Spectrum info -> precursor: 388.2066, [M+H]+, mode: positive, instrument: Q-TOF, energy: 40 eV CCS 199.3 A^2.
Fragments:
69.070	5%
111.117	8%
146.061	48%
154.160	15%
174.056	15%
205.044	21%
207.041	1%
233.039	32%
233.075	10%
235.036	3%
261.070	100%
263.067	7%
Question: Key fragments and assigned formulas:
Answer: 233.075 C12H13N2OS+; 205.044 C10H9N2OS+; 154.160 C10H20N+
Question: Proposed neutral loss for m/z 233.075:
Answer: C9H17NO
Question: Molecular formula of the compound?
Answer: C21H29N3O2S
Question: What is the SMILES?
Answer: CCn1c(SC(C)C(=O)NC2CCCC(C)C2C)nc2ccccc2c1=O
Question: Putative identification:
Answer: N-(2,3-dimethylcyclohexyl)-2-[(3-ethyl-4-oxo-3,4-dihydroquinazolin-2-yl)sulfanyl]propanamide
